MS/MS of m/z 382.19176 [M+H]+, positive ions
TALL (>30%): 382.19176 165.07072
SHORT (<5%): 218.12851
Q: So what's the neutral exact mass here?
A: 381.1853
Q: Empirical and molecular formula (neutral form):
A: C22H24FN3O2
Q: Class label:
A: Organic oxygen compounds > Organooxygen compounds > Carbonyl compounds
Q: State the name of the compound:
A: Benperidol
Q: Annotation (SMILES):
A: O=C(CCCN1CCC(n2c(=O)[nH]c3ccccc32)CC1)c1ccc(F)cc1
Q: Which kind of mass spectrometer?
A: Orbitrap ID-X
Q: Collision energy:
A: NCE 20
